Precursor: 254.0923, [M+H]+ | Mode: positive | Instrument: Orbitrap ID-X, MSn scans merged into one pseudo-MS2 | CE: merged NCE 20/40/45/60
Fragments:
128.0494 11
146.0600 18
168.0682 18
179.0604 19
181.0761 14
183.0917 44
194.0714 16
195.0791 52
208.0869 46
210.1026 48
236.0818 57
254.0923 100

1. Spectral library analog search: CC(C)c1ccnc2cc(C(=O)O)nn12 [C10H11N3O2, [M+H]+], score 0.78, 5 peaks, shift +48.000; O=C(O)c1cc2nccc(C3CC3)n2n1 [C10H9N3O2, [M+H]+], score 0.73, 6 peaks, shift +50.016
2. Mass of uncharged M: 253.0851
3. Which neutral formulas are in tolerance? C14H11N3O2 (-0.4 ppm), C8H17Cl2N5 (-4.3 ppm), C9H11F4N3O (+4.7 ppm), C11H12FN3O3 (-4.9 ppm); 9 CHNOPSFCl formulas within 5 ppm
4. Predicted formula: C14H11N3O2
5. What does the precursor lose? H2O (water) to 236.0818; CO2 (carbon dioxide) to 210.1026; CH2O2 (formic acid (or H2O + CO)) to 208.0869
6. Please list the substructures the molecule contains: carboxylic acid; benzene ring; pyridine; pyrazole
7. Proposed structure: Cn1nc(C(=O)O)c2c(-c3ccccc3)ccnc21
